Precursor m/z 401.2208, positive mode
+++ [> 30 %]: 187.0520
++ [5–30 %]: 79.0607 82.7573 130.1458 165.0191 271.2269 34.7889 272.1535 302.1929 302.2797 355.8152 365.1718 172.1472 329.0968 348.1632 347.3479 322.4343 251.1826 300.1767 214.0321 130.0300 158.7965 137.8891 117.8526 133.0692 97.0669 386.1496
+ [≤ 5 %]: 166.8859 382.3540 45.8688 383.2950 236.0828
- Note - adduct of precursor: [M+H]+
- Neutral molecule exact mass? 400.2111
- Predicted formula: C21H28N4O4
- Rings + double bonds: 10
- List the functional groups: amide, carbamate, benzene ring, piperidine
- Proposed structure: Cc1noc(-c2ccccc2C(=O)NC2CCN(C(=O)OC(C)(C)C)C(C)C2)n1
- Which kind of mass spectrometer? Bruker timsTOF Pro 2
- Energy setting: stepped 20/40/60 eV
- Collision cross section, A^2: 282.5
